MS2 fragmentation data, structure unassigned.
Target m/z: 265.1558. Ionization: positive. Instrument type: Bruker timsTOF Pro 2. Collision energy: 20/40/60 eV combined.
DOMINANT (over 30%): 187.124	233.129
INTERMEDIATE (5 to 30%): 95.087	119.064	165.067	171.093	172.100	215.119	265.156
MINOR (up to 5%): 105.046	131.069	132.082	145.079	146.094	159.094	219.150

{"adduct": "[M+H]+", "fragments": "233.129 C13H17N2O2+, 215.119 C13H15N2O+, 187.124 C12H15N2+", "neutral_losses": "CH4O (methanol) to 233.129", "formula": "C14H20N2O3", "rdbe": "6", "groups": "carboxylic acid, methoxy, aniline nitrogen, pyridine", "smiles": "COC1(C)CCCN(c2cccc(C(=O)O)n2)CC1"}
